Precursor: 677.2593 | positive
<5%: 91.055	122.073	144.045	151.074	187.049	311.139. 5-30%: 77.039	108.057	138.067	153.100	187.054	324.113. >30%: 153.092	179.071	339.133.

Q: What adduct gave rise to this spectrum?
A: [2M+H]+
Q: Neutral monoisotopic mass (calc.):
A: 338.1267
Q: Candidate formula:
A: C19H18N2O4
Q: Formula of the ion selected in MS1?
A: C38H37N4O8+
Q: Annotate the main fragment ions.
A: 339.133 C19H19N2O4+; 179.071 C10H11O3+; 153.092 C9H13O2+; 91.055 C7H7+; 77.039 C6H5+
Q: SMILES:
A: COc1cc(C(=O)Nc2ccc(-c3cnco3)cc2)cc(OC)c1C
Q: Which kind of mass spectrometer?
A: Bruker timsTOF Pro 2
Q: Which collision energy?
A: 60 eV
Q: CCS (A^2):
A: 285.5
